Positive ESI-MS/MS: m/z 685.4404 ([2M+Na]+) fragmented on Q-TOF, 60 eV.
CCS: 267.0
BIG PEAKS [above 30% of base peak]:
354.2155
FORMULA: C19H29N3O2
FRAGMENTS: 354.2155 C19H29N3NaO2+
